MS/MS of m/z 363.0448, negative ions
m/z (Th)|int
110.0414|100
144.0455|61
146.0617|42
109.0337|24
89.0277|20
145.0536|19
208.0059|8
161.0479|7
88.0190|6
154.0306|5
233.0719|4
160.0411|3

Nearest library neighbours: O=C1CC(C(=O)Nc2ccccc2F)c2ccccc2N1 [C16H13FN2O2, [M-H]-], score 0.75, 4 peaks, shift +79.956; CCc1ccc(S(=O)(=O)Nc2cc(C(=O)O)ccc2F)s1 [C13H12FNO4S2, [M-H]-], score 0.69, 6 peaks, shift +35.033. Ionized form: [M-H]-. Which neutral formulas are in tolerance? C10H16Cl2F2N4O4 (+1.1 ppm), C16H13FN2O5S (-2.3 ppm), C25H7F3 (+5.7 ppm), C17H15ClFN2O2P (-6.3 ppm); 159 CHNOPSFCl formulas within 10 ppm. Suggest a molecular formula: C16H13FN2O5S. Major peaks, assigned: 145.0536 C9H7NO-; 144.0455 C9H6NO-; 110.0414 C6H5FN-. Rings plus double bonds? 11. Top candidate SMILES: O=C1CCc2cc(S(=O)(=O)Nc3cc(C(=O)O)ccc3F)ccc2N1. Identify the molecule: 4-fluoro-3-(2-oxo-1,2,3,4-tetrahydroquinoline-6-sulfonamido)benzoic acid. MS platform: Bruker timsTOF Pro 2. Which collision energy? 60 eV. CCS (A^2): 181.0.
